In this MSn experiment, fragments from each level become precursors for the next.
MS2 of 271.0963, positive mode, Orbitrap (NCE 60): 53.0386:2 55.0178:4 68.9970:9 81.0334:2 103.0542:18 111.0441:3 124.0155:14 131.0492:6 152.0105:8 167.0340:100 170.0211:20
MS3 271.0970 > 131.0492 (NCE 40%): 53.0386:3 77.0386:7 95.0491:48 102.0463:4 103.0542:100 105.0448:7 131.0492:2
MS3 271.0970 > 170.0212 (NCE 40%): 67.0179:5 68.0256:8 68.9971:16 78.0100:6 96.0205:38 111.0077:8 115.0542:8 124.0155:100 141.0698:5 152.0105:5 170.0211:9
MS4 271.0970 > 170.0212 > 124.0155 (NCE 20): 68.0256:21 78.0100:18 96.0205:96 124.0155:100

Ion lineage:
C16H15O4+ -(C7H8O3)-> C9H7O+
1. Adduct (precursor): [M+H]+
2. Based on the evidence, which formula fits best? C16H14O4
3. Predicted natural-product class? Shikimates and Phenylpropanoids; Flavonoids
4. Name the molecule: Alpinetin
5. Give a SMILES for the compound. C1C(=O)c2c(OC)cc(O)cc2OC1c1ccccc1
6. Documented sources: Boesenbergia rotunda, Alpinia mutica and others
